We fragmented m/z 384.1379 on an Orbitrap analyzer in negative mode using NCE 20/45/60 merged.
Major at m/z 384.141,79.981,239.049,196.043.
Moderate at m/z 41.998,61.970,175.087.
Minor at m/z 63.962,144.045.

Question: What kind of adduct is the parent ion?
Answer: [M-H]-
Question: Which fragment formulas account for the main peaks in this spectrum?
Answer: 239.049 C10H11N2O3S-; 196.043 C9H10NO2S-; 79.981 H2NO2S-
Question: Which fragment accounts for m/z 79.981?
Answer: H2NO2S-
Question: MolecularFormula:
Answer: C20H23N3O3S
Question: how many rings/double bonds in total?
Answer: 11
Question: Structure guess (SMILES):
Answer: CN1Cc2ccccc2C(NC(=O)c2cc3c(c(S(N)(=O)=O)c2)CCC3)C1
